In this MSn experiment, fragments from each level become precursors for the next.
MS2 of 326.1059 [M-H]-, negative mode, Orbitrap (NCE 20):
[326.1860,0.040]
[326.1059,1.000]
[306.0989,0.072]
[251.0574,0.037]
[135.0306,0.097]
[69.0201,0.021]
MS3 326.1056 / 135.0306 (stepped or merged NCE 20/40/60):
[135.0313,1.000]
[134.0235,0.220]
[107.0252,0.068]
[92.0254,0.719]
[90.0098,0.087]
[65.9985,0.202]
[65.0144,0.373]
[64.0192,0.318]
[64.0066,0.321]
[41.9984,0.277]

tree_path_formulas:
C16H13FN5O2-, minus C11H10FNO gives C5H3N4O-
Formula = C16H14FN5O2
Smiles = O=C(c1[nH]nc2nc[nH]c(=O)c12)N(Cc1ccccc1F)C1CC1
